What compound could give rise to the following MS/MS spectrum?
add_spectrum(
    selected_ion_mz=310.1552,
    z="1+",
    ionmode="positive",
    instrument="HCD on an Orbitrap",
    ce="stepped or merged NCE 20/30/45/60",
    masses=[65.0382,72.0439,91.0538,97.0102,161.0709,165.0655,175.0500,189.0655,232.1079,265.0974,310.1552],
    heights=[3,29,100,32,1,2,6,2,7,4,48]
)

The [M+H]+ assignment implies a neutral mass of 310.1552 - 1.0073 = 309.1479 Da.
Candidate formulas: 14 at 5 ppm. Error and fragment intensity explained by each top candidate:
C18H19N3O2 +0.6 ppm, 83%
C11H19N9S -1.6 ppm, 81%
C8H17F2N9O2 +1.9 ppm, 82%
C13H22F3N3S -2.4 ppm, 78%
C15H20FN3O3 -3.1 ppm, 83%
Fragment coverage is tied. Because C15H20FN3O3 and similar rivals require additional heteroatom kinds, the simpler C18H19N3O2 is chosen (+0.6 ppm; RDBE 11).
Consistent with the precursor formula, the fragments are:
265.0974 C16H13N2O2+, loss of dimethylamine or ethylamine (C2H7N)
232.1079 C12H14N3O2+, loss of benzene (C6H6)
175.0500 C9H7N2O2+, loss of C9H13N
91.0538 C7H7+, loss of C11H13N3O2; benzyl/tropylium
72.0439 C3H6NO+, loss of C15H14N2O
Interpreted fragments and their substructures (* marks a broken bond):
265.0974 *C(=O)c1cc(O)c2nc(C)n(Cc3ccccc3)c2c1
232.1079 *Cn1c(C)nc2c(O)cc(C(=O)N(C)C)cc21
175.0500 *C(=O)c1cc(O)c2nc(C)n(*)c2c1
91.0538 *Cc1ccccc1
Everything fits O=C(c1cc(O)c2nc(C)n(Cc3ccccc3)c2c1)N(C)C, a C18H19N3O2 molecule.
